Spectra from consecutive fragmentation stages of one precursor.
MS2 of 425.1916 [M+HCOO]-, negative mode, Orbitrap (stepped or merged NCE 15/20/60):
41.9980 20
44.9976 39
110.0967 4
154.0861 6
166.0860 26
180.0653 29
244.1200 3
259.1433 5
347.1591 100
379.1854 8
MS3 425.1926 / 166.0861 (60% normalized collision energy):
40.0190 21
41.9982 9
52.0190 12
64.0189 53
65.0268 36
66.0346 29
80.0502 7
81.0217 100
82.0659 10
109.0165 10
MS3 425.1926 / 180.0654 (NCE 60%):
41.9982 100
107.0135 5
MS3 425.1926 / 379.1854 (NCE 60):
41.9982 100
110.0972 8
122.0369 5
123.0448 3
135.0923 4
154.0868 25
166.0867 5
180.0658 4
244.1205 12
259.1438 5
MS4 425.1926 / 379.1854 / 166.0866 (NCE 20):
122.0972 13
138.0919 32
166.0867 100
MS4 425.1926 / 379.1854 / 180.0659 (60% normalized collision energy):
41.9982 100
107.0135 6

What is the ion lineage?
C20H29N2O8-, minus C11H17NO6 gives C9H12NO2-
C20H29N2O8-, minus C11H19NO5 gives C9H10NO3-
C20H29N2O8-, minus CH2O2 gives C19H27N2O6-, minus C10H15NO4 gives C9H12NO2-
C20H29N2O8-, minus CH2O2 gives C19H27N2O6-, minus C10H17NO3 gives C9H10NO3-
Question: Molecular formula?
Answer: C19H28N2O6
Question: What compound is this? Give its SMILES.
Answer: O=C(CCNC(=O)c1ccc(OC)c(OC)c1)NC(CC(C)C)C(=O)OC
Question: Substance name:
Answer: methyl N-)(3,4-dimethoxyphenyl)carbonyl(-beta-alanylleucinate
